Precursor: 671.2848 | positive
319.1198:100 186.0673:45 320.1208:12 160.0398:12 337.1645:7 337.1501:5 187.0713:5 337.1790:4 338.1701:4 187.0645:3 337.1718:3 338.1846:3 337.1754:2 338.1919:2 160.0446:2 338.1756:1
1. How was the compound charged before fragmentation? [2M+H]+
2. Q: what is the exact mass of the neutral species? 335.1382
3. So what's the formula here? C18H17N5O2
4. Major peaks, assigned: 319.1198 C18H15N4O2+, 186.0673 C10H8N3O+, 160.0398 C9H6NO2+
5. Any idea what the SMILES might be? Cc1cccc(NC(=O)c2ccc(-c3ncn(C)n3)cc2)c1C(N)=O
6. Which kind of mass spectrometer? Bruker timsTOF Pro 2
7. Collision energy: 60 eV
8. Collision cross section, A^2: 256.4
